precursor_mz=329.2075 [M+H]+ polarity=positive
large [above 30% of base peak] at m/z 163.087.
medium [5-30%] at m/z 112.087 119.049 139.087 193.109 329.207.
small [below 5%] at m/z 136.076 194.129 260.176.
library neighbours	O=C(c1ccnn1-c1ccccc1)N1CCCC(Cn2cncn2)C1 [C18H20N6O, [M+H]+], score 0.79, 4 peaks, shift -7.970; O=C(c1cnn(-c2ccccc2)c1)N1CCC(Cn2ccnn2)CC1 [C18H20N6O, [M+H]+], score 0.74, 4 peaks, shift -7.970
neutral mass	328.2012
candidate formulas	C14H30F2N2O2S (+1.9 ppm), C17H24N6O (-2.9 ppm), C19H27F3O (-3.6 ppm), C9H26ClFN10 (-3.7 ppm), C10H29N6O4P (+4.4 ppm); 13 CHNOPSFCl formulas within 5 ppm
formula	C17H24N6O
precursor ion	C17H25N6O+
groups	amide; piperidine; pyrazole
smiles	Cn1nc2c(c1C(=O)N1CCCC(Cn3ccnn3)C1)CCCC2
instrument	Orbitrap ID-X
collision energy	NCE 30%
